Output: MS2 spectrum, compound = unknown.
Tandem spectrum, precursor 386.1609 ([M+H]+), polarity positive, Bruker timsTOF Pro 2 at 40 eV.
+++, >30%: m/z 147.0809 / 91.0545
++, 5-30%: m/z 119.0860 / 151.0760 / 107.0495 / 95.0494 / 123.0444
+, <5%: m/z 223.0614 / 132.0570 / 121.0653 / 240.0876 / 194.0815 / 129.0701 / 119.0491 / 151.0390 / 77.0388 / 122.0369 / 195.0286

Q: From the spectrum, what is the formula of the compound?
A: C21H23NO6
Q: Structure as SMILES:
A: c1c(C(=O)NC2CCCOc3ccccc32)ccc(OCC(=O)O)c1OCC
